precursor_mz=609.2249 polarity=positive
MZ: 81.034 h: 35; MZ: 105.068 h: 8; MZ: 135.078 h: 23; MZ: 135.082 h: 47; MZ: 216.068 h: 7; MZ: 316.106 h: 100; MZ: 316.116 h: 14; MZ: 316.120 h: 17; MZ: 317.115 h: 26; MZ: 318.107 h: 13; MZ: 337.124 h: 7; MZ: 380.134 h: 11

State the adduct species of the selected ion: [2M+Na]+
Exact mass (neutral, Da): 293.1164
Chemical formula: C17H15N3O2
Main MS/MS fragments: 316.106 C17H15N3NaO2+; 81.034 C5H5O+
Moieties: amide; nitrile; benzene ring; indole; furan
In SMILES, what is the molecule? N#CCCN(Cc1ccco1)C(=O)c1ccc2cc[nH]c2c1
Instrument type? Bruker timsTOF Pro 2
CE: 60 eV
CCS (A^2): 242.4
